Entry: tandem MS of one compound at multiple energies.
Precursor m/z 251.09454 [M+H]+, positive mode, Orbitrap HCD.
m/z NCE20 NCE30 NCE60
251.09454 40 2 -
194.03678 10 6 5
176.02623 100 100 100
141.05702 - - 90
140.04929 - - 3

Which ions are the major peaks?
176.02623 C10H7ClN+, 141.05702 C10H7N+
So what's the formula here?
C13H15ClN2O
Give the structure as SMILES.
CC(O)CNCc1ccc(Cl)c2cccnc12
Known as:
1-{[(5-chloroquinolin-8-yl)methyl]amino}propan-2-ol
